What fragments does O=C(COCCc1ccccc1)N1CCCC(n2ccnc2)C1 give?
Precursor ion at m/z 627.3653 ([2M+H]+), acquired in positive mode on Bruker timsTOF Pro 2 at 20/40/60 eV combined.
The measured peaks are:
intense [30-100%] | 314.186 [C18H24N3O2+]; 246.150 [C15H20NO2+]
moderate [5-30%] | 105.071 [C8H9+]
